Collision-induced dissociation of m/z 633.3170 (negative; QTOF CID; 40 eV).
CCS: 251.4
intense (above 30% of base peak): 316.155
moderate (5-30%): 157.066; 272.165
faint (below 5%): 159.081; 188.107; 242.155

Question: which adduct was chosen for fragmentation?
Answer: [2M-H]-
Question: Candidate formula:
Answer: C18H23NO4
Question: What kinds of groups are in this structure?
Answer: carboxylic acid; amide; benzene ring
Question: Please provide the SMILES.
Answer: Cc1ccccc1C1CC1C(=O)N(CC(=O)O)C1CCOCC1
